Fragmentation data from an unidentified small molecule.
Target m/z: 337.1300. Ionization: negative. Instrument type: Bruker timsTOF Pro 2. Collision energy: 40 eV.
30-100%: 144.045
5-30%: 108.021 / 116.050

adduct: [M-H]-
neutral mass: 338.1379
precursor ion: C18H17N4O3-
fragments: 144.045 C9H6NO-; 116.050 C8H6N-; 108.021 C4H2N3O-
formula: C18H18N4O3
rdbe: 12
smiles: O=C(Nc1cnn(CC2CCCO2)c1)c1cc(O)nc2ccccc12
name: 2-hydroxy-N-{1-[(oxolan-2-yl)methyl]-1H-pyrazol-4-yl}quinoline-4-carboxamide
